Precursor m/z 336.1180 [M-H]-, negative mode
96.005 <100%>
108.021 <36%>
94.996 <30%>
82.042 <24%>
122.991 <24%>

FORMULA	C19H19N3OS
SMILES	O=C(Cc1cccs1)Nc1ccnn1C1CCCc2ccccc21
INSTRUMENT	Bruker timsTOF Pro 2
COLLISION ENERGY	60 eV
CCS	183.5
